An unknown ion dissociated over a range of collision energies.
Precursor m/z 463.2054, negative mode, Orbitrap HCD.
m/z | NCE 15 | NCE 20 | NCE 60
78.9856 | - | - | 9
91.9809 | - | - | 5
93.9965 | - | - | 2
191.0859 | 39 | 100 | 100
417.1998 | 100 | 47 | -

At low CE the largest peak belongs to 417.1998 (C18H33N4O3S2-); by high CE, 191.0859 (C7H15N2O2S-) is largest.
1. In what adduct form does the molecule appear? [M+HCOO]-
2. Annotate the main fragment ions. 417.1998 C18H33N4O3S2-, 191.0859 C7H15N2O2S-
3. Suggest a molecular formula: C18H34N4O3S2
4. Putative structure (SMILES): CS(=O)(=O)NCC1CCCCN1C(=O)NCC1(N2CCSCC2)CCCC1
